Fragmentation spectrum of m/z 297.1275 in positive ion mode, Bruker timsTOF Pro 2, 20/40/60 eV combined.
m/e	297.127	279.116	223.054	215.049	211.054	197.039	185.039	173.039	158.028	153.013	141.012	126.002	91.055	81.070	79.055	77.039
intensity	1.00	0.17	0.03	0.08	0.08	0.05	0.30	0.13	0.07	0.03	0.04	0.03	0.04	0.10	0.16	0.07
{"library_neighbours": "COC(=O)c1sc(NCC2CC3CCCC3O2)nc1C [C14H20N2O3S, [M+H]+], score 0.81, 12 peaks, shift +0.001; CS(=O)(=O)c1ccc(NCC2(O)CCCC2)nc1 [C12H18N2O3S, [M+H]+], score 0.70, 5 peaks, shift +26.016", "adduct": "[M+H]+", "candidate_formulas": "C22H16O (+0.4 ppm), C14H20N2O3S (+2.6 ppm), C19H17FO2 (-3.5 ppm), C11H19ClF2N4O (-4.5 ppm), C16H21ClO3 (+7.8 ppm); 32 CHNOPSFCl formulas within 10 ppm", "formula": "C14H20N2O3S", "fragments": "279.116 C14H19N2O2S+; 215.049 C8H11N2O3S+; 211.054 C9H11N2O2S+; 185.039 C7H9N2O2S+; 158.028 C6H8NO2S+; 81.070 C6H9+; 79.055 C6H7+; 77.039 C6H5+", "smiles": "COC(=O)c1sc(NCC2CCC(C3CC3)O2)nc1C", "name": "methyl 2-{[(5-cyclopropyloxolan-2-yl)methyl]amino}-4-methyl-1,3-thiazole-5-carboxylate"}
